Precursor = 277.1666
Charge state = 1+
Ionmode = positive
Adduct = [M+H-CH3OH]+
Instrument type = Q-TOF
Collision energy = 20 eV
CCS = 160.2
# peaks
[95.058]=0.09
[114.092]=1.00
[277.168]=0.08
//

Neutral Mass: 308.1848
Candidate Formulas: C15H24N4O3 (+2.3 ppm), C13H29N2O4P (-3.1 ppm), C13H21FN8 (-5.8 ppm), C12H28N4O3S (-8.7 ppm), C10H22F2N8O (-9.5 ppm); 14 CHNOPSFCl formulas within 10 ppm
Formula: C15H24N4O3
Groups: amide, methoxy, pyrrolidine, pyrazole
Smiles: CNC(=O)C1(COC)CCCN1C(=O)CCc1cnn(C)c1
Name: 2-(methoxymethyl)-N-methyl-1-[3-(1-methyl-1H-pyrazol-4-yl)propanoyl]pyrrolidine-2-carboxamide
